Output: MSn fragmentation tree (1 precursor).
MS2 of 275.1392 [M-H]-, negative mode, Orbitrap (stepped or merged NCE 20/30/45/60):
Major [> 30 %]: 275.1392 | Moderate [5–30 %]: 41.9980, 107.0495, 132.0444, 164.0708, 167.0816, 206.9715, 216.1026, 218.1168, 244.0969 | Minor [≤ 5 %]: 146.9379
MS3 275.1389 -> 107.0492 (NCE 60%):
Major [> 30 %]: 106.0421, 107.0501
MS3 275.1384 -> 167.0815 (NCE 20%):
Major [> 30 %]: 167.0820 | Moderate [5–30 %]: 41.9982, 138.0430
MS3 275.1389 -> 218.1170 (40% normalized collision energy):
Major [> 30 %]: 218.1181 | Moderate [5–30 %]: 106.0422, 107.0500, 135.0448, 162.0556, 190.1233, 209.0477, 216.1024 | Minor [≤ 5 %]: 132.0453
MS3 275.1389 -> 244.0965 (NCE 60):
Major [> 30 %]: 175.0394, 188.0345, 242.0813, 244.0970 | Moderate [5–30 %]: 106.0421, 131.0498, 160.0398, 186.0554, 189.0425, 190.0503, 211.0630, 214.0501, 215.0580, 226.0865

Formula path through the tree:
C15H19N2O3- -(C7H8O)-> C8H11N2O2-
C15H19N2O3- -(C2H3NO)-> C13H16NO2-
C15H19N2O3- -(CH5N)-> C14H14NO3-
Candidate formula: C15H20N2O3. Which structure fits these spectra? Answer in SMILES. CNC(=O)C1CCCCN1C(=O)c1ccc(C)c(O)c1.
